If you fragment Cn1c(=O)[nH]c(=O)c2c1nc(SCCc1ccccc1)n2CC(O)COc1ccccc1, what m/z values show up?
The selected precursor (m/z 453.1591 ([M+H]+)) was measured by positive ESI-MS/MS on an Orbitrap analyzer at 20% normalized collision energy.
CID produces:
453.158:999[C23H25N4O4S+] 105.069:312[C8H9+] 359.117:145[C17H19N4O3S+] 133.064:80[C9H9O+] 341.106:65[C17H17N4O2S+] 303.091:64[C14H15N4O2S+] 435.148:59[C23H23N4O3S+] 255.054:42[C9H11N4O3S+] 315.091:24[C15H15N4O2S+]
